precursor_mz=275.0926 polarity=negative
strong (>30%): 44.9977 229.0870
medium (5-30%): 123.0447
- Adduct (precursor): [M+HCOO]-
- Exact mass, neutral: 230.0943
- Determine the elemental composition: C14H14O3
- Assign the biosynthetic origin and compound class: Shikimates and Phenylpropanoids; Stilbenoids
- Output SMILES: Oc1ccc(CCc2cc(O)cc(O)c2)cc1
- Name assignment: Dihydroresveratrol
- Which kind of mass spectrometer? Orbitrap ID-X
- Which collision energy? NCE 20
